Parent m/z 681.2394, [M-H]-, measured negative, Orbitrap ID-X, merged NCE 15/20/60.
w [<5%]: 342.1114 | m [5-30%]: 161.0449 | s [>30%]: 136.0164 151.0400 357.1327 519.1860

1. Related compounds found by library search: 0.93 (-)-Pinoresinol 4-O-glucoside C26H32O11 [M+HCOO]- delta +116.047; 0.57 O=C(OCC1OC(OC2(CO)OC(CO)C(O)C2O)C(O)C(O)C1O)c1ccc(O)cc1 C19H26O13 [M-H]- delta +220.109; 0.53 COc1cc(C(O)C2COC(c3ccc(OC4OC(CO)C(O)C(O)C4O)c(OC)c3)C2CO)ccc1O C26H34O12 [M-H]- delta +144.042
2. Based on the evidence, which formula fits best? C32H42O16
3. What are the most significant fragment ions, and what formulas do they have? 519.1860 C26H31O11-; 357.1327 C20H21O6-; 342.1114 C19H18O6-; 161.0449 C6H9O5-; 151.0400 C8H7O3-
4. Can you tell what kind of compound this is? Lignans, neolignans and related compounds / Lignan glycosides
5. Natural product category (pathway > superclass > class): Shikimates and Phenylpropanoids > Lignans > Furofuranoid lignans
6. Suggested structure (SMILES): COc1cc(C2OCC3C(c4ccc(OC5OC(CO)C(O)C(O)C5O)c(OC)c4)OCC23)ccc1OC1OC(CO)C(O)C(O)C1O
7. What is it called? Pinoresinol diglucoside
8. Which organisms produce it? Eucommia ulmoides, Sedum sarmentosum, Eleutherococcus senticosus
